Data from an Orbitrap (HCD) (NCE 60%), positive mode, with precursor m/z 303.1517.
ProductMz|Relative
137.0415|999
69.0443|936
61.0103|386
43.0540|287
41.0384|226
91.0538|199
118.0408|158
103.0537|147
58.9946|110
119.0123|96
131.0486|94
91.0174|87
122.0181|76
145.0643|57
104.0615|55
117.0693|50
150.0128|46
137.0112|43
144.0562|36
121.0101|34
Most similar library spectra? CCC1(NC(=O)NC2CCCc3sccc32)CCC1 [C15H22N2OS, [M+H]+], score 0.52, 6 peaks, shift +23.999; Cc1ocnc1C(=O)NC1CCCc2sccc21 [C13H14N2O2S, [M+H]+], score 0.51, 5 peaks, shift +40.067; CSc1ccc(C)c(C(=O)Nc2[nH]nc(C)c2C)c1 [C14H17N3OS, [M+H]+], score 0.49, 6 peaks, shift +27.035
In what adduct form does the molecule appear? [M+H]+
Candidate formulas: C15H24FO3P (-0.9 ppm), C12H22F4N2S (+1.5 ppm), C9H18N8O4 (-2.2 ppm), C17H22N2OS (-2.8 ppm), C9H24ClFN6S (-3.8 ppm); 17 CHNOPSFCl formulas within 5 ppm
Predicted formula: C17H22N2OS
Assign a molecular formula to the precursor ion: C17H23N2OS+
Peak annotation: 137.0415 C8H9S+; 69.0443 C3H5N2+; 43.0540 C3H7+
Sum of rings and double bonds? 8
Please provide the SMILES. n1ccn(C(=CSC)c2ccccc2OCCCCC)c1
Identify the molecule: Neticonazole
